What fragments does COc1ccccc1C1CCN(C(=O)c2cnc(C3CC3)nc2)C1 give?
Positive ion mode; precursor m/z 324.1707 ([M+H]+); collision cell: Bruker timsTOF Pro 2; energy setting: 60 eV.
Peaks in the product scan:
mz = { 82.030, 91.055, 92.051, 94.065, 105.071, 115.055, 119.061, 120.068, 127.055, 131.051, 144.057, 145.065, 146.069, 149.071, 160.076 };
intensity = { 58, 84, 50, 24, 20, 26, 100, 93, 21, 32, 43, 27, 32, 23, 21 };
CCS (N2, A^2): 183.8
